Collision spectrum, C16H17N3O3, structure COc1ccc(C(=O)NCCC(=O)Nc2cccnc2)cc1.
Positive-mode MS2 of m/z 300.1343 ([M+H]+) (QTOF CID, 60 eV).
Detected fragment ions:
* 135.0453 (100) C8H7O2+
* 77.0399 (96) C6H5+
* 92.0268 (67)
* 107.0503 (47) C7H7O+
* 95.0615 (30) C5H7N2+
* 79.0555 (6) C6H7+
* 149.0716 (5) C8H9N2O+
* 96.0452 (4)
